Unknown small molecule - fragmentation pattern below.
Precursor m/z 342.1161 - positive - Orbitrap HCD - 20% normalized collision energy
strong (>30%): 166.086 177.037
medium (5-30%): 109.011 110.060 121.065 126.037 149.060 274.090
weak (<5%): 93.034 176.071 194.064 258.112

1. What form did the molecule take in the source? [M+H]+
2. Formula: C19H19NO3S
3. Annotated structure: COc1cccc(CC(=O)NCC(c2ccco2)c2cccs2)c1
